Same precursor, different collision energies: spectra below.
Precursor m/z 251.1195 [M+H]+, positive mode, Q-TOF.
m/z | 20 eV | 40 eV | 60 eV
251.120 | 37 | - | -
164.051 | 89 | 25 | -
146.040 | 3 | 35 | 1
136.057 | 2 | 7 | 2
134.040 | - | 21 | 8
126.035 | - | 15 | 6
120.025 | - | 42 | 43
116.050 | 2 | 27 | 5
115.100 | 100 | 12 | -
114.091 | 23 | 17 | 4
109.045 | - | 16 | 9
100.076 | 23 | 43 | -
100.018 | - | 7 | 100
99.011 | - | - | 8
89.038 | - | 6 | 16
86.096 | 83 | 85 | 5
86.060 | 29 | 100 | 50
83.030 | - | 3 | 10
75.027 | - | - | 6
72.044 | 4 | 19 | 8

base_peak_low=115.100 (C6H13NO+); base_peak_high=100.018 (C7H2N+)
Question: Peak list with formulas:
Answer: 164.051 C9H7FNO+; 146.040 C9H5FN+; 134.040 C8H5FN+; 120.025 C7H3FN+; 115.100 C6H13NO+; 114.091 C6H12NO+; 109.045 C7H6F+; 100.076 C5H10NO+
Question: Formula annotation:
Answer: C13H15FN2O2
Question: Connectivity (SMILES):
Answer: N#Cc1ccc(OC(C)C(=O)NCCC)cc1F
